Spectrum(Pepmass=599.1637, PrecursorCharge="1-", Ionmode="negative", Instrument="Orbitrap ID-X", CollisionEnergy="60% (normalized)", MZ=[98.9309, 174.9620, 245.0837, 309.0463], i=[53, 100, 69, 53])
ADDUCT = [M-H]-
NEUTRAL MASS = 600.1710
CANDIDATE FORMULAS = C31H29ClN6O3S (-0.1 ppm), C31H26ClF5N4O (-0.9 ppm), C23H28Cl2F2N10O3 (+3.1 ppm), C15H35Cl2F4N8O6P (-3.4 ppm), C17H29ClF4N8O9 (+4.6 ppm); 440 CHNOPSFCl formulas within 5 ppm
FORMULA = C31H29ClN6O3S
SMILES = Cc1ccc2c(NS(=O)(=O)c3ccccc3Cl)cccc2c1Oc1ncccc1-c1ccnc(NC2CCCNC2)n1
NAME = Kira8
